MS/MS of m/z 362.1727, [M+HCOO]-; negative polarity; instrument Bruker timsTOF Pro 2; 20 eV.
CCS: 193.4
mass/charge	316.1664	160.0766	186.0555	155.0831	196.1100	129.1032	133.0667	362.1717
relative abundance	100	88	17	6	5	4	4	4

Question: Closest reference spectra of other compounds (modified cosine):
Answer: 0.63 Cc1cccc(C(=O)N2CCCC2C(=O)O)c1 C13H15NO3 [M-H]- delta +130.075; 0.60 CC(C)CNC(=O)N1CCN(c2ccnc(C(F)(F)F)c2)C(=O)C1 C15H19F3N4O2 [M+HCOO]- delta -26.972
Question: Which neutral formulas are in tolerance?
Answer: C9H25ClFN7O2 (+0.8 ppm), C12H26F3N3OS (-1.2 ppm), C17H23N3O3 (+1.8 ppm), C14H27N3O3S (-8.9 ppm), C15H22F3N3O (+9.5 ppm); 22 CHNOPSFCl formulas within 10 ppm
Question: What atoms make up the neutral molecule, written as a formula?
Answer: C17H23N3O3
Question: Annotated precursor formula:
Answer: C18H24N3O5-
Question: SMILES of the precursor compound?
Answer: Cc1c(CNC(=O)NCCNC(=O)C(C)C)oc2ccccc12
